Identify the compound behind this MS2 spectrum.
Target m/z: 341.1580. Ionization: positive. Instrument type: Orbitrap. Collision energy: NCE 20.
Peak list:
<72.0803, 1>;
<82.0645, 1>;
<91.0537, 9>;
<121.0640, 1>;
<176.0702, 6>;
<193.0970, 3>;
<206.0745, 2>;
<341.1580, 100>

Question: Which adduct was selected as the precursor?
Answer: [M+H]+
Question: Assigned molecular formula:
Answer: C16H19F3N4O
Question: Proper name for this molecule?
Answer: 1-(1-benzylpiperidin-4-yl)-4-methyl-3-(trifluoromethyl)-4,5-dihydro-1H-1,2,4-triazol-5-one
Question: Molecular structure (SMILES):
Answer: C1CN(Cc2ccccc2)CCC1n1nc(C(F)(F)F)n(C)c1=O
